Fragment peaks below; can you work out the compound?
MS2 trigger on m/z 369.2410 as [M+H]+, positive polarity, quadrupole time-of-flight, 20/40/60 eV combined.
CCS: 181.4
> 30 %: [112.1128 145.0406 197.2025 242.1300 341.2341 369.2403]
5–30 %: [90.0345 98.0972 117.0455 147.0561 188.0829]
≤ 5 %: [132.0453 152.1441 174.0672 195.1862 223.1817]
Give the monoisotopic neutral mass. 368.2325
Which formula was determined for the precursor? C20H29N6O+
Assign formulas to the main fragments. 197.2025 C12H25N2+, 112.1128 C7H14N+, 98.0972 C6H12N+
Composition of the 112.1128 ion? C7H14N+
Mass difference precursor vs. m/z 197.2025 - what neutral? C8H4N4O
Which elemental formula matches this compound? C20H28N6O
What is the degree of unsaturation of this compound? 10
Does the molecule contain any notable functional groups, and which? amide; tertiary amine; benzene ring; piperidine
Elucidated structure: O=C(c1ccccc1-n1cnnn1)N1CCCC(CN2CCCCCC2)C1
